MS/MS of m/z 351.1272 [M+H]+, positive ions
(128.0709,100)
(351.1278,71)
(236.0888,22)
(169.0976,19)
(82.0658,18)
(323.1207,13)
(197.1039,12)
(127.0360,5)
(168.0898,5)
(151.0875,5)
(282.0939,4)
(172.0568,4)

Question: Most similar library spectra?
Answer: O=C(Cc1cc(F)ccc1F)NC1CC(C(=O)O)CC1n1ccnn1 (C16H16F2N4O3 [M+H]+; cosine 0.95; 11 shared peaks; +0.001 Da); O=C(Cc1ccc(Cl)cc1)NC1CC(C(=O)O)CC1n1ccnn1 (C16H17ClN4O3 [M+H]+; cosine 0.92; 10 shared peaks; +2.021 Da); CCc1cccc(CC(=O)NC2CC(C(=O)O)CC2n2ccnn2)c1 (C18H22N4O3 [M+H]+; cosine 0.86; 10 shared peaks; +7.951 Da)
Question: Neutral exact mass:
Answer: 350.1190
Question: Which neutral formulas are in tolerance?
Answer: C17H20FN2O3P (+1.0 ppm), C16H16F2N4O3 (+2.5 ppm), C14H18F4N4S (+3.1 ppm), C18H22O5S (+3.2 ppm), C13H26ClF2O4P (-7.4 ppm); 87 CHNOPSFCl formulas within 10 ppm
Question: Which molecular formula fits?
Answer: C16H16F2N4O3
Question: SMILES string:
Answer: O=C(Cc1cccc(F)c1F)NC1CC(C(=O)O)CC1n1ccnn1
Question: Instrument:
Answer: Bruker timsTOF Pro 2
Question: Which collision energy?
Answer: 20 eV
Question: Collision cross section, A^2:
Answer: 170.2
